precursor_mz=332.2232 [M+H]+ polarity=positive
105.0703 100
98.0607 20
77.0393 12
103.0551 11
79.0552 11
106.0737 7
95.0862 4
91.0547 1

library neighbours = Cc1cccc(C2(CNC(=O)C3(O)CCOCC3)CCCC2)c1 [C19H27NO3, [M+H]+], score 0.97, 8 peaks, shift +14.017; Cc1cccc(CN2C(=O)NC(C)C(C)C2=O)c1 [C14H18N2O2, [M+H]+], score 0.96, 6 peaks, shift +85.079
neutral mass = 331.2147
formula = C20H29NO3
smiles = Cc1ccccc1C1(CNC(=O)C2(O)CCOCC2)CCCCC1
instrument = Bruker timsTOF Pro 2
collision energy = 60 eV
ccs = 176.1
